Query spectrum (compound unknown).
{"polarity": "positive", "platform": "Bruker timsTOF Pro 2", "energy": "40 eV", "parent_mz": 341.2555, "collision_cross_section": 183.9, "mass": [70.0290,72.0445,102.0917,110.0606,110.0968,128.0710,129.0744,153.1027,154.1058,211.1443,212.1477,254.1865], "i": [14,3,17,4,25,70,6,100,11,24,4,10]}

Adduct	[M+H]+
Formula	C17H32N4O3
Groups	tertiary amine; urea; piperidine; morpholine
Name	2-methyl-N-{[1-methyl-4-(morpholin-4-yl)piperidin-4-yl]methyl}morpholine-4-carboxamide
Smiles	CC1CN(C(=O)NCC2(N3CCOCC3)CCN(C)CC2)CCO1
